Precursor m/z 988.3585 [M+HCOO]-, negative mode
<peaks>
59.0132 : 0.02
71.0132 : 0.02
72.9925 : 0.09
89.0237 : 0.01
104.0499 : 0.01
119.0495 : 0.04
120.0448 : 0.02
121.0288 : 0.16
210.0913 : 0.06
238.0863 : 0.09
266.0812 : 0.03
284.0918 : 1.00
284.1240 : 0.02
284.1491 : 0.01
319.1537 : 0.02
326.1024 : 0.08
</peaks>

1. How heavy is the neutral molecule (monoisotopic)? 943.3626
2. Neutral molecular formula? C50H57NO17
3. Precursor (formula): C51H58NO19-
4. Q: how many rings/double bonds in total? 23
5. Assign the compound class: Prenol lipids
6. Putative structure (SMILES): CC(=O)OC12COC1CC(OC1OCC(O)C(O)C1O)C1(C)C(=O)C(O)C3=C(C)C(OC(=O)C(O)C(NC(=O)c4ccccc4)c4ccccc4)CC(O)(C(OC(=O)c4ccccc4)C21)C3(C)C
7. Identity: 10-Deacetyl-7-xylosyl Paclitaxel
8. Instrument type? Orbitrap ID-X
9. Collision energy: NCE 15/20/60 merged
